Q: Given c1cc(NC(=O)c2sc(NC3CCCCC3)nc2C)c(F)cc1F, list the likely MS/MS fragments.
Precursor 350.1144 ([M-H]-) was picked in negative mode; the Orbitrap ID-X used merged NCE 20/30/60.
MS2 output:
{"mz_values": [195.0946,112.0091,350.1117,330.1053], "intensity_values": [1.00,0.89,0.55,0.28]}
